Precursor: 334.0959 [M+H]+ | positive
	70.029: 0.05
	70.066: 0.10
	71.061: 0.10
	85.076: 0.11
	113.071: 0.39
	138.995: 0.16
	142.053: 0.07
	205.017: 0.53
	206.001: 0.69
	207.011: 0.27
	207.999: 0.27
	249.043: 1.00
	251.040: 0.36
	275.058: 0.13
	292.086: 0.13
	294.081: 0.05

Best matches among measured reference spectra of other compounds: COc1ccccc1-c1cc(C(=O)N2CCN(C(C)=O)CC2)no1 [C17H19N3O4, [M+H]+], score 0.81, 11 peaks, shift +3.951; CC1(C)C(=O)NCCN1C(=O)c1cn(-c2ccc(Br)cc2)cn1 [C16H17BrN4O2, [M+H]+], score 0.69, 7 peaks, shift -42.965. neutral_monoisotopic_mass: 333.0880. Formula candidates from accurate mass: C16H16ClN3O3 (+1.8 ppm), C12H9F2N9O (-3.6 ppm), C14H12FN5O4 (+3.9 ppm); 75 CHNOPSFCl formulas within 10 ppm. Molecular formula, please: C16H16ClN3O3. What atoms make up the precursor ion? C16H17ClN3O3+. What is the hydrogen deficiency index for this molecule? 10. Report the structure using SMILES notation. CC(=O)N1CCN(C(=O)c2cc(-c3cccc(Cl)c3)on2)CC1. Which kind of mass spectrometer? Bruker timsTOF Pro 2. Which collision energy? 40 eV. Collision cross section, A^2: 182.3.
